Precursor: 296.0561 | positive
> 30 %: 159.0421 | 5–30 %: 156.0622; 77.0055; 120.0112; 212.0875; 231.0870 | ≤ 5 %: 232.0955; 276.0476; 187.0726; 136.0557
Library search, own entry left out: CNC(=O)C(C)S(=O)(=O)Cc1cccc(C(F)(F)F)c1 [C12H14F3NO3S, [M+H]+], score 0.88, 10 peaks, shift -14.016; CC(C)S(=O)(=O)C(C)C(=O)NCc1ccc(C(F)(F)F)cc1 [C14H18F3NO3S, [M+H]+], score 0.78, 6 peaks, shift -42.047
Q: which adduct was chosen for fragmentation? [M+H]+
neutral_monoisotopic_mass: 295.0490
Formula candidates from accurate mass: C11H12F3NO3S (-0.6 ppm), C14H14FNOS2 (-4.3 ppm), C9H11F6NOS (+7.7 ppm); 53 CHNOPSFCl formulas within 10 ppm
Give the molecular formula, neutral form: C11H12F3NO3S
NEUTRAL_LOSSES: FH (hydrogen fluoride) to 276.0476
Substructure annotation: amide, sulfone, benzene ring, trifluoromethyl
Propose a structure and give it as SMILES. CC(C(N)=O)S(=O)(=O)Cc1cccc(C(F)(F)F)c1
Any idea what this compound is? 2-{[3-(trifluoromethyl)phenyl]methanesulfonyl}propanamide
Instrument: Bruker timsTOF Pro 2
Energy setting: 20 eV
Collision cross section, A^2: 154.9
